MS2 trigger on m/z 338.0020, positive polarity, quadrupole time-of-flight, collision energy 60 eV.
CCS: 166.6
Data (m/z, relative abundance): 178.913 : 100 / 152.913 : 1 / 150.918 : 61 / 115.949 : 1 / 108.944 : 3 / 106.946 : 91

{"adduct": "[M+H]+", "formula": "C12H13Cl2NO4S", "smiles": "C(C(=O)O)N(C(=O)c1cc(Cl)sc1Cl)C1CCOCC1", "name": "2-[1-(2,5-dichlorothiophen-3-yl)-N-(oxan-4-yl)formamido]acetic acid"}
